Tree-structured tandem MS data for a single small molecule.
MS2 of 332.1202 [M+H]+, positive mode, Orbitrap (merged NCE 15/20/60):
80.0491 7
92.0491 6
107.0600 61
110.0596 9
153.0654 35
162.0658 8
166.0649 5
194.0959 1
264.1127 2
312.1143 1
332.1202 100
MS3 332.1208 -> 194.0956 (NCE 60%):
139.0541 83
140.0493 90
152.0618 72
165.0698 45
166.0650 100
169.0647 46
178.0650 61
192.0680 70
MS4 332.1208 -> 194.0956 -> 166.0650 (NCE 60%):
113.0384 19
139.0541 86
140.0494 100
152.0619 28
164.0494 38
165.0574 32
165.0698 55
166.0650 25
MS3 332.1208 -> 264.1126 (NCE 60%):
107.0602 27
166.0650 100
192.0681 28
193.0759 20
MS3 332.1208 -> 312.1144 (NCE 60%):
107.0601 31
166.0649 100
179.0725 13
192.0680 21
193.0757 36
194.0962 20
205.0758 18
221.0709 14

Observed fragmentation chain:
C17H16F2N3O2+ -(CH2F2O)-> C16H14N3O+
C17H16F2N3O2+ -(FH)-> C17H15FN3O2+
{"formula": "C17H15F2N3O2", "smiles": "CC(NC(=O)c1ccc2cncn2c1)c1cccc(OC(F)F)c1"}
